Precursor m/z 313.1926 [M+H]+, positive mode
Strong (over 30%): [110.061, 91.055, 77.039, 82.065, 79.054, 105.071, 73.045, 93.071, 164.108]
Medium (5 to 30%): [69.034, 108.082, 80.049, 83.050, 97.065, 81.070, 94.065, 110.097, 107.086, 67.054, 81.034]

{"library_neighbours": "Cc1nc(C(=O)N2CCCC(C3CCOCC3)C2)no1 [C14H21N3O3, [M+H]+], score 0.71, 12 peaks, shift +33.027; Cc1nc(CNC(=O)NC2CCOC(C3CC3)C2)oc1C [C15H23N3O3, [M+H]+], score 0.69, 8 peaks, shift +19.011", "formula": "C16H25FN2O3", "fragments": "91.055 C7H7+, 82.065 C5H8N+, 77.039 C6H5+", "smiles": "NC(=O)C1CCOC1CC1CCN(C(=O)C2(F)CCC2)CC1", "name": "(2R,3R)-2-{[1-(1-fluorocyclobutanecarbonyl)piperidin-4-yl]methyl}oxolane-3-carboxamide", "instrument": "Bruker timsTOF Pro 2", "collision_energy": "60 eV", "ccs": "166.5"}
